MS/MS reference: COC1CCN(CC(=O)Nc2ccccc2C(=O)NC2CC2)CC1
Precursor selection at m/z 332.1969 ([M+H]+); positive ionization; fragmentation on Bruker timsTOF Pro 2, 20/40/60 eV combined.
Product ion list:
strong (>30%): 128.1077 [C7H14NO+] 275.1395 [C15H19N2O3+] 332.1973 [C18H26N3O3+]
medium (5-30%): 85.0655 [C5H9O+] 243.1135 [C14H15N2O2+]
weak (<5%): 96.0816 [C6H10N+] 132.0451 [C8H6NO+]
CCS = 186.0
